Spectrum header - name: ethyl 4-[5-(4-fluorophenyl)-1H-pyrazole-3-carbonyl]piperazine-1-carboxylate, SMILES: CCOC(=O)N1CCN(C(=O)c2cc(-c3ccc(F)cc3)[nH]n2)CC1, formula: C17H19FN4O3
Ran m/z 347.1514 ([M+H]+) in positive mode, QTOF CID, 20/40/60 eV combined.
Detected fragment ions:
mz = [347.152,301.110,189.047,161.051,159.113,134.041,133.045,113.071,107.029];
rel = [23.8,10.0,100.0,3.7,4.6,39.2,6.7,6.6,4.5];
ion = ["C17H20FN4O3+","C15H14FN4O2+","C10H6FN2O+","C9H6FN2+","C7H15N2O2+","","","C5H9N2O+",""]
CCS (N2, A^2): 187.6
